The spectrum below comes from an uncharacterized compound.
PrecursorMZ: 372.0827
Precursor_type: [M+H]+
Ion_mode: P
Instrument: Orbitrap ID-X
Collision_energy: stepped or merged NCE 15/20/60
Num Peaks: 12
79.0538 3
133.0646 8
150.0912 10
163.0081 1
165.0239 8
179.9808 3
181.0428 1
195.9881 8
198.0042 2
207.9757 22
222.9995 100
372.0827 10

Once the [M+H]+ adduct is accounted for, M = 372.0827 - 1.0073 = 371.0754 Da.
68 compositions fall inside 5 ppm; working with C18H17N3O2S2 (-2.1 ppm; RDBE 12).
The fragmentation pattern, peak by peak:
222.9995 C9H7N2OS2+, loss of C9H11NO
207.9757 C8H4N2OS2+, loss of C10H14NO
165.0239 C8H7NOS+, loss of C10H11N2OS
150.0912 C9H12NO+, loss of C9H6N2OS2
133.0646 C9H9O+, loss of C9H9N3OS2
79.0538 C6H7+, loss of C12H11N3O2S2
Best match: CCc1ccc(C(=O)NC(=S)Nc2nc3ccc(OC)cc3s2)cc1 [C18H17N3O2S2]
